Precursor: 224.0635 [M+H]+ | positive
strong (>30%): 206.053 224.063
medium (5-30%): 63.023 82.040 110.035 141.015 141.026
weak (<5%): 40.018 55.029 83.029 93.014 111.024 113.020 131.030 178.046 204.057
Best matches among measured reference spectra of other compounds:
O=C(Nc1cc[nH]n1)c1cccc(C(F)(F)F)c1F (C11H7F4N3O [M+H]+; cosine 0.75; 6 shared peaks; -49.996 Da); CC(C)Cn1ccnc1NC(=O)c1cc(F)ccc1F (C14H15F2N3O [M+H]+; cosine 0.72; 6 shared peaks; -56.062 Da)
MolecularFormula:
C10H7F2N3O
Structure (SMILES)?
O=C(Nc1ccn[nH]1)c1c(F)cccc1F
Common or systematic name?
CRAC intermediate 1
Instrument:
Orbitrap ID-X, MSn scans merged into one pseudo-MS2
Which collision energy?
NCE 20/30/40/60 merged
